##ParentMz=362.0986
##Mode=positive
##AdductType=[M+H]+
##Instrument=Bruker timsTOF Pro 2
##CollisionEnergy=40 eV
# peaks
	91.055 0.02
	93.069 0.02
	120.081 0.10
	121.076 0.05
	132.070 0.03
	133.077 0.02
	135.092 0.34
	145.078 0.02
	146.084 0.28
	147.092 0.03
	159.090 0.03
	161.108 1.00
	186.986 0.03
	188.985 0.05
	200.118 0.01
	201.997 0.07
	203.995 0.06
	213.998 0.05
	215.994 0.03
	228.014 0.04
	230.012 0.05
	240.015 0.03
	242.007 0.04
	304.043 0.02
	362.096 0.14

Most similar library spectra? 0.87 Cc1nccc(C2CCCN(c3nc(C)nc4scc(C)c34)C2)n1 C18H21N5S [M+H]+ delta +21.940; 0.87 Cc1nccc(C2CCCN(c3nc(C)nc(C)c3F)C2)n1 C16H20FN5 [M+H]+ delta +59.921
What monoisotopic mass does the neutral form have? 361.0902
Predicted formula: C16H20BrN5
Assigned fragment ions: 228.014 C8H11BrN3+; 213.998 C7H9BrN3+; 201.997 C6H9BrN3+; 161.108 C10H13N2+; 146.084 C9H10N2+; 135.092 C8H11N2+; 121.076 C7H9N2+; 120.081 C8H10N+
Compute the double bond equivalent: 9
Please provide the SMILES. Cc1nccc(C2CCCN(c3nc(C)nc(C)c3Br)C2)n1
Which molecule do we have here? 5-bromo-2,4-dimethyl-6-[3-(2-methylpyrimidin-4-yl)piperidin-1-yl]pyrimidine
